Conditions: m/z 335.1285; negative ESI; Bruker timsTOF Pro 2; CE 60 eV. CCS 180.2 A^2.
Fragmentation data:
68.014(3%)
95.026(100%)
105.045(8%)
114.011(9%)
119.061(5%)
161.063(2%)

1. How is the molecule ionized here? [M-H]-
2. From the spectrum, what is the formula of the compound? C16H21ClN4O2
3. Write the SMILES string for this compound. CN(Cc1cc(Cl)cn1C)C(=O)C1CCCOC1c1cn[nH]c1
